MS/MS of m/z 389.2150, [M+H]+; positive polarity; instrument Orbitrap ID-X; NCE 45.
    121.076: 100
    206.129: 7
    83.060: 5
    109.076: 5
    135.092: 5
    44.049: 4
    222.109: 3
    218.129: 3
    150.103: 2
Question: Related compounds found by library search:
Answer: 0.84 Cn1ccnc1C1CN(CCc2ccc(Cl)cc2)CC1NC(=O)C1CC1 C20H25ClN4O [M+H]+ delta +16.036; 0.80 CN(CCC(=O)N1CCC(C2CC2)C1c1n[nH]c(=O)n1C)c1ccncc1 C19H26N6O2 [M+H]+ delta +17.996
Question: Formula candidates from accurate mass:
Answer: C21H26F2N4O (+0.7 ppm), C12H29FN6O7 (-1.2 ppm), C13H30F2N6O3S (+2.3 ppm); 35 CHNOPSFCl formulas within 5 ppm
Question: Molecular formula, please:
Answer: C21H26F2N4O
Question: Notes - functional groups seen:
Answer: amide, tertiary amine, benzene ring, pyrrolidine, imidazole, aryl fluoride
Question: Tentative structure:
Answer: Cn1ccnc1C1CN(CCCc2c(F)cccc2F)CC1NC(=O)C1CC1
